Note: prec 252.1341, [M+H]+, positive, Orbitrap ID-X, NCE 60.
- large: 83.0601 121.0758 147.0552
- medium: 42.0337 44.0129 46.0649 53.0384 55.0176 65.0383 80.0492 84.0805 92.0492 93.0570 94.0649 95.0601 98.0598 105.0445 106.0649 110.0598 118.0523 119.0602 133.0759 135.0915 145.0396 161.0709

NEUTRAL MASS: 251.1270
FORMULA: C12H17N3O3
FRAGMENTS: 147.0552 C8H7N2O+, 133.0759 C8H9N2+, 121.0758 C7H9N2+, 92.0492 C6H6N+, 83.0601 C4H7N2+
SMILES: O=C(O)C1CCC(=O)N(CC)C1c1ccnn1C
